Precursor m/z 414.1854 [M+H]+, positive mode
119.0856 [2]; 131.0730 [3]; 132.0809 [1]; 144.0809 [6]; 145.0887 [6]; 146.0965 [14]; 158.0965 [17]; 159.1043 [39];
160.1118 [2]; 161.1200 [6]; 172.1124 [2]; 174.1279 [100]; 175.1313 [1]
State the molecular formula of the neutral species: C22H27N3O3S
Elemental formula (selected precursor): C22H28N3O3S+
Assign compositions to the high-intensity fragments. 174.1279 C12H16N+; 159.1043 C11H13N+; 158.0965 C11H12N+
What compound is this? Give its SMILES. Cc1cc(C)c2c(c1)N(CC(=O)N1c3ccc(S(N)(=O)=O)cc3CC1C)CCC2
Instrument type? Orbitrap ID-X
Energy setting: 60% (normalized)
